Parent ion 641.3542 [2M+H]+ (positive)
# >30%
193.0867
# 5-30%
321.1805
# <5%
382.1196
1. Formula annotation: C17H24N2O4
2. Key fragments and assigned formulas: 321.1805 C17H25N2O4+, 193.0867 C11H13O3+
3. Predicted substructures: amide; lactam; benzene ring
4. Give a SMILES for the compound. CCOc1ccc(C(=O)NC2CCC(=O)N(C)C2)cc1OCC
5. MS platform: Bruker timsTOF Pro 2
6. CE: 40 eV
7. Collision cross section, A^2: 243.5
